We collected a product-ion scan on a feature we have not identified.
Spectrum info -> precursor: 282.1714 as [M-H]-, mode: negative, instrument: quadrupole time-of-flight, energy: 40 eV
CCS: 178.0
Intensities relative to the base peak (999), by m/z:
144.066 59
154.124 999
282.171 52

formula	C15H25NO4
smiles	O=C(CCCC1CCCC1)N1CCC(O)(C(=O)O)CC1
